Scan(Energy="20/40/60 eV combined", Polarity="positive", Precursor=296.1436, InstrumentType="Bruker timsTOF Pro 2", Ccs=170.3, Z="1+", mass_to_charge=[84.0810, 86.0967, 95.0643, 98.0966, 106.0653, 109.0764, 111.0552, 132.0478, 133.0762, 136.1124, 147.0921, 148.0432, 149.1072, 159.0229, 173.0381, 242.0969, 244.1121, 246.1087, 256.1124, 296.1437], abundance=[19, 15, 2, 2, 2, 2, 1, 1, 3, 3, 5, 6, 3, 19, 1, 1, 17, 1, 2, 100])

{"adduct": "[M+H]+", "candidate_formulas": "C12H26NO3PS (-2.6 ppm), C14H21N3O2S (+3.0 ppm), C16H19F2NO2 (-7.0 ppm), C11H25N3O2S2 (-8.5 ppm); 22 CHNOPSFCl formulas within 10 ppm", "formula": "C14H21N3O2S", "fragments": "244.1121 C10H18N3O2S+; 148.0432 C5H10NO2S+; 147.0921 C9H11N2+; 133.0762 C8H9N2+; 86.0967 C5H12N+; 84.0810 C5H10N+", "smiles": "CC#CCn1nc(C)c(S(=O)(=O)N2CCCCC2)c1C", "name": "1-{[1-(but-2-yn-1-yl)-3,5-dimethyl-1H-pyrazol-4-yl]sulfonyl}piperidine"}
